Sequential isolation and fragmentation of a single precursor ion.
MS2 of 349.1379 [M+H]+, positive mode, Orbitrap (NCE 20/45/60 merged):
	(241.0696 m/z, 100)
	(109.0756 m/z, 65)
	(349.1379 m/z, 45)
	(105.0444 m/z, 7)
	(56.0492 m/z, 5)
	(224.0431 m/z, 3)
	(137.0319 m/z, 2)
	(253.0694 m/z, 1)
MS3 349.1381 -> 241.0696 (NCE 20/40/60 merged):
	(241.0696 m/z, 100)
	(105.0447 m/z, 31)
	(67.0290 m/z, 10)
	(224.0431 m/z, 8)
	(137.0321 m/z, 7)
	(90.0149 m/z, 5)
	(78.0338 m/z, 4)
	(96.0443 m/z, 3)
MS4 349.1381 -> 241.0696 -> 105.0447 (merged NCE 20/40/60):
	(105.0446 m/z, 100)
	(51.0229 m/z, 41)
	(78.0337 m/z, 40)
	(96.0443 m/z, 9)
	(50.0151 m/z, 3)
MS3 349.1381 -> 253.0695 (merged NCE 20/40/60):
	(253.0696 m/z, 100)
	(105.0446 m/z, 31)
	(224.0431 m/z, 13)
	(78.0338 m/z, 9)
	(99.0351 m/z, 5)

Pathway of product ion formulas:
C16H16F3N6+ -(C6H8N2)-> C10H8F3N4+ -(C4H3F3N2)-> C6H5N2+
C16H16F3N6+ -(C5H8N2)-> C11H8F3N4+
FORMULA	C16H15F3N6
SMILES	Cc1c(CNc2cc(C(F)(F)F)nc(-c3cccnc3)n2)cnn1C
